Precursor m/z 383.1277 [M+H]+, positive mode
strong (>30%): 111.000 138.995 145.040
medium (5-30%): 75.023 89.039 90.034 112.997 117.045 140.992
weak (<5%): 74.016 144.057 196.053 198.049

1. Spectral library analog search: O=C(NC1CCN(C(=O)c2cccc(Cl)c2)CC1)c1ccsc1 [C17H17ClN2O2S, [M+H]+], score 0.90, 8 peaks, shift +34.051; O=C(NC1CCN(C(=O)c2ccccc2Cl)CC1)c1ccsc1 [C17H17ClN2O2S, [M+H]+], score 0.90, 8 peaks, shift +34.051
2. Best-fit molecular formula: C20H19ClN4O2
3. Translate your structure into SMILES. c12ccccc1c(C(=O)N1CCCN(C(=O)c3cccc(Cl)c3)CC1)n[nH]2
4. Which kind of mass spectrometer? Bruker timsTOF Pro 2
5. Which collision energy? 60 eV
6. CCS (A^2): 189.7
